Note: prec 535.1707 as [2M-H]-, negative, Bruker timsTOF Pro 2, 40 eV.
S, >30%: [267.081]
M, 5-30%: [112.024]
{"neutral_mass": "268.0882", "formula": "C12H16N2O3S", "precursor_ion": "C24H31N4O6S2-", "fragments": "267.081 C12H15N2O3S-"}
